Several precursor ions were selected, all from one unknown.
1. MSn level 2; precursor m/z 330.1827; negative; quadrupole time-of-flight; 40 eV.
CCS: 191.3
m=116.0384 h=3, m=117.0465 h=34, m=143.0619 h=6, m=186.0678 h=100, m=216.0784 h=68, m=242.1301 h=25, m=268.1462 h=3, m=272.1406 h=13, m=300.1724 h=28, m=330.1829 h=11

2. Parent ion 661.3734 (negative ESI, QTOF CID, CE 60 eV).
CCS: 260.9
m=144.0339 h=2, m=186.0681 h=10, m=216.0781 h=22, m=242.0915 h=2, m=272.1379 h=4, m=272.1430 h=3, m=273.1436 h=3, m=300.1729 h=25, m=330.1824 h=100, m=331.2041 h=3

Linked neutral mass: 331.1900 from 330.1827 as [M-H]-; 331.1903 from 661.3734 as [2M-H]-
{"formula": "C18H25N3O3", "fragments": "from the [M-H]- precursor, 300.1724 C17H22N3O2-; 242.1301 C14H16N3O-; 216.0784 C11H10N3O2-; 186.0678 C10H8N3O-; 117.0465 C7H5N2-", "smiles": "CCC1(CC)C(NC(=O)c2ccc3[nH]c(CO)nc3c2)CC1OC"}
